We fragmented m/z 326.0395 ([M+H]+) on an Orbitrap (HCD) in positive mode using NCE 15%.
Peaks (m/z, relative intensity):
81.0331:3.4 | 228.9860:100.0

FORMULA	C14H16BrNO3
PRECURSOR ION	C14H17BrNO3+
FRAGMENTS	228.9860 C9H10BrO2+; 81.0331 C5H5O+
SMILES	COc1cc(CNCc2ccco2)cc(Br)c1OC
